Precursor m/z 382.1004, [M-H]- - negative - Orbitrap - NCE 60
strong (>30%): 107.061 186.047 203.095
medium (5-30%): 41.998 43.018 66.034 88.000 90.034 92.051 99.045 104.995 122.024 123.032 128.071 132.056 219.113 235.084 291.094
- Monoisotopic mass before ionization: 383.1093
- Which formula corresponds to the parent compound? C17H16F3N3O4
- MS2 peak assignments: 203.095 C12H13NO2-; 99.045 C5H7O2-; 90.034 C6H4N-
- Assigned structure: O=C(O)c1cnn(-c2cccc(NC(=O)C3CCCOC3)c2)c1C(F)(F)F
